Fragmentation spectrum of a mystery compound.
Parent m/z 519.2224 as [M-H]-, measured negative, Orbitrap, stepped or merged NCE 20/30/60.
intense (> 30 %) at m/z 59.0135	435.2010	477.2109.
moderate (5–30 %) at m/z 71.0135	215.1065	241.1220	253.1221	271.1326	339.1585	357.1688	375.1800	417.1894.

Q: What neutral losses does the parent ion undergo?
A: C2H2O (ketene) to 477.2109
Q: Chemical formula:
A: C27H36O10
Q: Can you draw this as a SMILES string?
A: COC(=O)C1(C)C(OC(C)=O)CC(OC(C)=O)C2(C)c3c(O)cc(C(C)C)cc3C(O)C(OC(C)=O)C12
